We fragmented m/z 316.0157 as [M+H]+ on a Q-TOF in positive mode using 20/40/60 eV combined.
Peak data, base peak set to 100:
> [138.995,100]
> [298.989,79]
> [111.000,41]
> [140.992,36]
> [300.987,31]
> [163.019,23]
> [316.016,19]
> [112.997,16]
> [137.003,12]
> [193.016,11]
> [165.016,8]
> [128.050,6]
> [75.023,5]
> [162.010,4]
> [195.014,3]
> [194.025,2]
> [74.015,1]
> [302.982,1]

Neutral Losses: H3N (ammonia) to 298.989
Formula: C11H10ClN3O4S
Smiles: NC(=O)CS(=O)(=O)Cc1noc(-c2ccc(Cl)cc2)n1
